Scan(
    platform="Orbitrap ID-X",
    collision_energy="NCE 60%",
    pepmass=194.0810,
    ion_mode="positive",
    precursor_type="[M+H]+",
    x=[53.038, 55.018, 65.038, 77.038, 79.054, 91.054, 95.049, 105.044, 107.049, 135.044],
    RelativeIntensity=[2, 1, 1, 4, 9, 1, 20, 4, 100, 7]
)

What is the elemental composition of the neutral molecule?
C10H11NO3
Candidate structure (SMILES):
CC(=O)NCc1ccc(C(=O)O)cc1
Which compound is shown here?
4-(acetamidomethyl)benzoic acid
